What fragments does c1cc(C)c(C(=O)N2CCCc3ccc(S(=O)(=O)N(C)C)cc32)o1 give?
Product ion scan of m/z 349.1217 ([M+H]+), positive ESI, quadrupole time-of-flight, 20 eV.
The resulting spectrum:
strong (>30%): 240.103 349.122
medium (5-30%): 109.029 184.113 212.071 212.108 267.080 306.079
weak (<5%): 184.076 225.079 257.051 258.057
